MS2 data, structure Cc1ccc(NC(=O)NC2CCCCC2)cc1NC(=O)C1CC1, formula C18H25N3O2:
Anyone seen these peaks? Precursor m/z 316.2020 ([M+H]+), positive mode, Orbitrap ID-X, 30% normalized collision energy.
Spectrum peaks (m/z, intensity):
strong (>30%): 100.112 [C6H14N+] 217.097 [C12H13N2O2+]
medium (5-30%): 83.085 [C6H11+] 149.071 [C8H9N2O+] 191.118 [C11H15N2O+] 234.124 [C12H16N3O2+]
weak (<5%): 55.054 [C4H7+] 123.092 [C7H11N2+] 175.050 [C9H7N2O2+] 316.204
